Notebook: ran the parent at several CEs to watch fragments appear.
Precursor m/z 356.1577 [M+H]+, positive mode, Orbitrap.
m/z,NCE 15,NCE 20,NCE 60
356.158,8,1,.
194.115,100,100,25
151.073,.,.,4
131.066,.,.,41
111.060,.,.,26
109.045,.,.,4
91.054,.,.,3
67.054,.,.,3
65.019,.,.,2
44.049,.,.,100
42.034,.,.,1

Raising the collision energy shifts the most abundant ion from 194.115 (C9H15F3N+) to 44.049 (C2H6N+).
FRAGMENTS: 194.115 C9H15F3N+; 131.066 C7H9F2+; 111.060 C7H8F+; 44.049 C2H6N+
FORMULA: C17H20F3N3O2
NAME: 2-[5-({methyl[(1s,4s)-4-(trifluoromethyl)cyclohexyl]amino}methyl)-1,3,4-oxadiazol-2-yl]phenol
SMILES: CN(Cc1nnc(-c2ccccc2O)o1)C1CCC(C(F)(F)F)CC1
